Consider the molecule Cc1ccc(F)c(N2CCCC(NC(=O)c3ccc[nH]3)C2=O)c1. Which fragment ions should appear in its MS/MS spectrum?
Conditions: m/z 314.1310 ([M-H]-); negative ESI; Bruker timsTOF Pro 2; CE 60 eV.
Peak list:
minor [<5%]: 109.045 [C7H6F-]
intermediate [5-30%]: 91.032,104.040,104.051,148.026 [C7H4N2O2-],148.029
dominant [>30%]: 124.057 [C7H7FN-]
CCS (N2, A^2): 174.7
